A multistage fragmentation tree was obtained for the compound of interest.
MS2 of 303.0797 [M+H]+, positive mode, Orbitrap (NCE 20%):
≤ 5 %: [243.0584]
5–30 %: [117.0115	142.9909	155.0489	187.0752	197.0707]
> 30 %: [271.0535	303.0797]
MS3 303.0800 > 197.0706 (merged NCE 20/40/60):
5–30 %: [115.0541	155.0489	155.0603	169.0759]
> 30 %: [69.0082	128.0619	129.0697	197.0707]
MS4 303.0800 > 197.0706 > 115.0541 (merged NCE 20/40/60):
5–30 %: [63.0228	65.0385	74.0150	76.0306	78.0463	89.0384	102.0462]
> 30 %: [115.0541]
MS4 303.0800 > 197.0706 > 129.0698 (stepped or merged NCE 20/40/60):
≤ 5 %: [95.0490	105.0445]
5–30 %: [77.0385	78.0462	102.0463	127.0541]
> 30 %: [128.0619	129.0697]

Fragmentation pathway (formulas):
C15H15N2O3S+ -(C3H6O2S)-> C12H9N2O+ -(C2N2O)-> C10H9+
Deduce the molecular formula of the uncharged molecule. C15H14N2O3S
Proposed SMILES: COC(=O)C1=C(C)N=C2SCC(=O)N2C1c1ccccc1
